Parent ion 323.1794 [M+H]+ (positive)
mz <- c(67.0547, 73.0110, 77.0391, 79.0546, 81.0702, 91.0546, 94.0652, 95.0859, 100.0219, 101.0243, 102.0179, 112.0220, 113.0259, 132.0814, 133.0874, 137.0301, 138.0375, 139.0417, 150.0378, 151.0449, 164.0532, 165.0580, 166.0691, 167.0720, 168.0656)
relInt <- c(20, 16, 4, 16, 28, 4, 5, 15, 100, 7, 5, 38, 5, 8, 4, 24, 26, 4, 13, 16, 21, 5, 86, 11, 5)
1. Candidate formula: C17H26N2O2S
2. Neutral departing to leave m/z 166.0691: C8H15NO2
3. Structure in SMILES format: C1(NC(=O)CCC2CCC(C)O2)(c2nc(C)cs2)CCCC1
4. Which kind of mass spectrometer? Bruker timsTOF Pro 2
5. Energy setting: 60 eV
6. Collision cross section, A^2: 174.1
